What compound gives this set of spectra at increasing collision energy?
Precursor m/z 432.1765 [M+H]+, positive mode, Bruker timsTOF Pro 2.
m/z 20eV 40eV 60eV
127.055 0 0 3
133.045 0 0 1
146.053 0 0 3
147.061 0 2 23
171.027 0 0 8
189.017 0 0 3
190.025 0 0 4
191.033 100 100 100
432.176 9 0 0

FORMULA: C22H26FN3O3S
SMILES: O=C(CN1CCN(C(=O)C2CCCO2)CC1)NC(c1ccc(F)cc1)c1cccs1
